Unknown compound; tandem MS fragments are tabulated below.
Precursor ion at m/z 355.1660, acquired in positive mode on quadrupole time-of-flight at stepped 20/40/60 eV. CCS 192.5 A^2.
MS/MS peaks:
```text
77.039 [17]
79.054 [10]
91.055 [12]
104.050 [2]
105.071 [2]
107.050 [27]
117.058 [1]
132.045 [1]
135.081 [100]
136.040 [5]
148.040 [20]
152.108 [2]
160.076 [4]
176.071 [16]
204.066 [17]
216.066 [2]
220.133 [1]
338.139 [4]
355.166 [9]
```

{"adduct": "[M+H]+", "formula": "C20H22N2O4", "smiles": "CCOc1cccc(CNC(=O)CCCn2c(=O)oc3ccccc32)c1", "name": "N-[(3-ethoxyphenyl)methyl]-4-(2-oxo-2,3-dihydro-1,3-benzoxazol-3-yl)butanamide"}
